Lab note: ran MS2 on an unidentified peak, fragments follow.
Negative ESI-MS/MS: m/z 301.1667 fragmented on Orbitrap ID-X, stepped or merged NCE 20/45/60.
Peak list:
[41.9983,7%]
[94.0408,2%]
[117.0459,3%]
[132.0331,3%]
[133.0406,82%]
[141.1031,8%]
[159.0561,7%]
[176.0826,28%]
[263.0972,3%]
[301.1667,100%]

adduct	[M-H]-
formula	C16H22N4O2
smiles	O=C(CCC1CCNC1)NCCn1c(=O)[nH]c2ccccc21
